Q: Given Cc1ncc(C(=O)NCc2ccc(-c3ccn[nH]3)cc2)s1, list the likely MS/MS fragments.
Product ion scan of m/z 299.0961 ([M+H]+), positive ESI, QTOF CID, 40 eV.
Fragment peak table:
100.0219 [9]  126.0016 [3]  127.0545 [8]  128.0623 [19]  129.0702 [10]  130.0675 [3]
157.0764 [100]
CCS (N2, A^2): 175.1
